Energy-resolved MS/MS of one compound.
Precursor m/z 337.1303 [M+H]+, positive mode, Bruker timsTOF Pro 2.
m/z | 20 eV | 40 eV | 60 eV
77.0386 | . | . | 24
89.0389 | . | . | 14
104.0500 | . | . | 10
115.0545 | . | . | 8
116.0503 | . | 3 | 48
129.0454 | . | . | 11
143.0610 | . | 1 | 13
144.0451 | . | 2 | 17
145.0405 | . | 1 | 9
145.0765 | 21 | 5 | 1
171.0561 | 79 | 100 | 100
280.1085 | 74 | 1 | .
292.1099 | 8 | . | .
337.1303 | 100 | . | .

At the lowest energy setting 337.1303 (C18H17N4O3+) is the base peak; at the highest, 171.0561 (C10H7N2O+) is.
Question: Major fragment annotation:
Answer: 280.1085 C16H14N3O2+; 171.0561 C10H7N2O+; 145.0765 C9H9N2+; 143.0610 C9H7N2+; 104.0500 C7H6N+; 89.0389 C7H5+; 77.0386 C6H5+
Question: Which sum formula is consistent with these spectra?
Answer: C18H16N4O3
Question: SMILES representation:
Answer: NC(=O)COc1cccc(NC(=O)c2cnn(-c3ccccc3)c2)c1
Question: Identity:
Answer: N-[3-(carbamoylmethoxy)phenyl]-1-phenyl-1H-pyrazole-4-carboxamide
